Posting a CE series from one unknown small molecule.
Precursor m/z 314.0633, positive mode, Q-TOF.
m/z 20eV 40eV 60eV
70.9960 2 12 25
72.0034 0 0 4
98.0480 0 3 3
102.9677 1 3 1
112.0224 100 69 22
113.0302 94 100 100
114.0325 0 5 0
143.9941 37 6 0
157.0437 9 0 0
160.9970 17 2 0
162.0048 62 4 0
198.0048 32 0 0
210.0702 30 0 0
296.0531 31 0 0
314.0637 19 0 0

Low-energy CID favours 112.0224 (C5H6NS+), whereas high-energy CID favours 113.0302 (C5H7NS+).
1. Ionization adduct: [M+H]+
2. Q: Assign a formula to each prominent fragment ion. 296.0531 C12H14N3O2S2+; 198.0048 C8H8NOS2+; 162.0048 C5H8NOS2+; 143.9941 C5H6NS2+; 113.0302 C5H7NS+; 112.0224 C5H6NS+; 70.9960 C3H3S+
3. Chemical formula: C12H15N3O3S2
4. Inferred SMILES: Cc1cc(NC(=O)C(C)S(=O)Cc2csc(C)n2)on1
5. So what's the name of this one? N-(3-methyl-1,2-oxazol-5-yl)-2-[(2-methyl-1,3-thiazol-4-yl)methanesulfinyl]propanamide
